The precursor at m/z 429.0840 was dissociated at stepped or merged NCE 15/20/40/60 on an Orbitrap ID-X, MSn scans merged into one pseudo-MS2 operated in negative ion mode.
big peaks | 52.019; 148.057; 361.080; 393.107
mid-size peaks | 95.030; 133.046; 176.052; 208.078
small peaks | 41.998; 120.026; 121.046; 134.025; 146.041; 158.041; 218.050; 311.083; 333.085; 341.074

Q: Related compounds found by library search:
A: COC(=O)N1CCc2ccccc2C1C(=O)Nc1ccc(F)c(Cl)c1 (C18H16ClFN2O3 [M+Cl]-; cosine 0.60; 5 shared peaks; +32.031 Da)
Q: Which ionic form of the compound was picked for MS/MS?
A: [M+Cl]-
Q: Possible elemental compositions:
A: C10H19F4N6O4P (+1.1 ppm), C19H17F3N2O4 (+1.4 ppm), C13H21F2N6O2PS (-1.6 ppm), C11H16F2N8O6 (-3.8 ppm); 91 CHNOPSFCl formulas within 5 ppm
Q: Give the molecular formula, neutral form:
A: C19H17F3N2O4
Q: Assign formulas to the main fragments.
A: 393.107 C19H16F3N2O4-, 361.080 C18H12F3N2O3-, 148.057 C9H7FN-
Q: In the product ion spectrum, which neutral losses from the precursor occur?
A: ClH (hydrogen chloride) to 393.107
Q: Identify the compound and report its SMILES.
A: COC(=O)N1CCc2ccc(F)cc2C1C(=O)Nc1cccc(OC(F)F)c1
